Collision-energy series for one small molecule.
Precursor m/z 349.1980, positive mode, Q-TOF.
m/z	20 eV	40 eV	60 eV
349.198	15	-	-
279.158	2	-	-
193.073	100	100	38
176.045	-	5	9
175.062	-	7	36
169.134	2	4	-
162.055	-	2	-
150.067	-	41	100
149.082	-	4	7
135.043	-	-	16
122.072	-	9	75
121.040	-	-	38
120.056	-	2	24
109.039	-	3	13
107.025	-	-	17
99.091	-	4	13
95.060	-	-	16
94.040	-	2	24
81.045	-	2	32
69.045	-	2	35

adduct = [M+H]+
fragments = 193.073 C8H9N4O2+; 175.062 C8H7N4O+; 109.039 C5H5N2O+; 99.091 C5H11N2+; 95.060 C5H7N2+; 81.045 C4H5N2+
formula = C16H24N6O3
smiles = CC(C)C(=O)N1CCN(Cc2nc3c(c(=O)[nH]c(=O)n3C)n2C)CC1
name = 3,7-dimethyl-8-{[4-(2-methylpropanoyl)piperazin-1-yl]methyl}-2,3,6,7-tetrahydro-1H-purine-2,6-dione
